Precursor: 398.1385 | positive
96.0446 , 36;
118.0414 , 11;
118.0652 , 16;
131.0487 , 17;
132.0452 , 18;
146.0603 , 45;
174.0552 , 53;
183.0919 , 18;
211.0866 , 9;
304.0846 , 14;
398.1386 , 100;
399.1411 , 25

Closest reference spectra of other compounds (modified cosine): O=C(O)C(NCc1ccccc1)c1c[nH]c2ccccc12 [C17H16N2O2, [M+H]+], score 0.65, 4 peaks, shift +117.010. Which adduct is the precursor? [M+H]+. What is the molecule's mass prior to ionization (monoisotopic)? 397.1306. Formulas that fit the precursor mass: C20H20ClN5O2 (+1.7 ppm), C12H18F3N7O5 (-2.3 ppm), C19H25Cl2N3O2 (-2.9 ppm), C19H28NO2PS2 (+3.3 ppm), C17H23F4NO3S (-5.7 ppm); 137 CHNOPSFCl formulas within 10 ppm. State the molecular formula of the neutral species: C20H20ClN5O2. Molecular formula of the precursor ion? C20H21ClN5O2+. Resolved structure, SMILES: Cc1nn(CC(=O)NCc2ccc(C(=O)Nc3ccncc3)cc2)c(C)c1Cl. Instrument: Bruker timsTOF Pro 2. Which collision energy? 20/40/60 eV combined. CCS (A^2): 197.6.
